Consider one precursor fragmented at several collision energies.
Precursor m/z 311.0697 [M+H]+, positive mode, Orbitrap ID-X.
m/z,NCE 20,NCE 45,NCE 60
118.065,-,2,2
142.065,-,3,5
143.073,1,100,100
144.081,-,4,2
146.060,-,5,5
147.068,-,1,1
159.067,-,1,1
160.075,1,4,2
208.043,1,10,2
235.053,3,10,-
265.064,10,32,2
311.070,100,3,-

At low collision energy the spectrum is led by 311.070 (C13H15N2O5S+); at high energy, 143.073 (C10H9N+) takes over.
Q: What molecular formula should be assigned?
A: C13H14N2O5S
Q: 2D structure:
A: Cc1ccc(S(=O)(=O)NCC(O)C(=O)O)c2cccnc12
